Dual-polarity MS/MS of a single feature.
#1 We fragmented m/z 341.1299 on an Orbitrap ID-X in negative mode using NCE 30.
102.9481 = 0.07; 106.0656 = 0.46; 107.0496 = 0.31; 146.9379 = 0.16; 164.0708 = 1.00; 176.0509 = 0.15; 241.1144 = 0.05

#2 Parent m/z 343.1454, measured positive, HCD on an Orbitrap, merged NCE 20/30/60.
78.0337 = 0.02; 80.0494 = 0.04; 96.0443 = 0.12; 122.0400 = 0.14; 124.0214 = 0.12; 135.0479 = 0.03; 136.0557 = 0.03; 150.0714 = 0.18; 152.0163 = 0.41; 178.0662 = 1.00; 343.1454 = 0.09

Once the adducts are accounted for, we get 342.1372 from 341.1299 as [M-H]-, 342.1381 from 343.1454 as [M+H]+.
Q: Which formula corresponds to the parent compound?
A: C19H19FN2O3
Q: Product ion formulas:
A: from the [M+H]+ precursor, 178.0662 C10H9FNO+, 150.0714 C9H9FN+, 122.0400 C7H5FN+, 96.0443 C5H6NO+, 80.0494 C5H6N+
Q: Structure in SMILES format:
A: Cc1ccccc1OCC(=O)NC1CC(=O)N(c2ccc(F)cc2)C1
